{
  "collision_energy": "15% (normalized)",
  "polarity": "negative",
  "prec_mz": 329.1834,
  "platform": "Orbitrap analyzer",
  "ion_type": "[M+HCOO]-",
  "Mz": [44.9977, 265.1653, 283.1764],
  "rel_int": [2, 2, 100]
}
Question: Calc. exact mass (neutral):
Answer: 284.1848
Question: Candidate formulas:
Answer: C13H24N4O3 (+1.3 ppm), C11H26F2N4S (+2.0 ppm), C8H25ClN8O (+4.3 ppm); 4 CHNOPSFCl formulas within 5 ppm
Question: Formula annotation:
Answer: C13H24N4O3
Question: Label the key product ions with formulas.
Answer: 283.1764 C13H23N4O3-
Question: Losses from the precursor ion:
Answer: CH2O2 (formic acid from the adduct) to 283.1764
Question: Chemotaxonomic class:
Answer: Carboxylic acids and derivatives / Amino acids, peptides, and analogues
Question: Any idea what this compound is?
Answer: Melanostatin
Question: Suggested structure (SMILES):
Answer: CC(C)CC(NC(=O)C1CCCN1)C(=O)NCC(N)=O
Question: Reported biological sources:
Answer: Streptomyces clavifer
